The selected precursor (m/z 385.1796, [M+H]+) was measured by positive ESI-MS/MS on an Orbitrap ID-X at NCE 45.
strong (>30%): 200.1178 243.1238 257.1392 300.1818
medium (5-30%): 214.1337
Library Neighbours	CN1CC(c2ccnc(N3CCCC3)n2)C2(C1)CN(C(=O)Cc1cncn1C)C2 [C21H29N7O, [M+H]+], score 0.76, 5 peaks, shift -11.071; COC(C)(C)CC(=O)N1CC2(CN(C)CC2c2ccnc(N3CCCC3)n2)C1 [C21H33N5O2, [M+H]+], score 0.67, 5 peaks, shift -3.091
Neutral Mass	384.1732
Candidate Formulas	C13H27Cl2FN8 (+0.9 ppm), C19H24N6OS (-2.4 ppm), C16H30FO7P (+2.6 ppm), C17H33ClO5S (-3.6 ppm); 43 CHNOPSFCl formulas within 5 ppm
Formula	C19H24N6OS
Precursor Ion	C19H25N6OS+
Fragments	300.1818 C16H22N5O+, 257.1392 C14H17N4O+, 243.1238 C13H15N4O+, 214.1337 C13H16N3+, 200.1178 C12H14N3+
Rdbe	11
Smiles	CN1CC(c2ccnc(N3CCCC3)n2)C2(C1)CN(C(=O)c1nccs1)C2
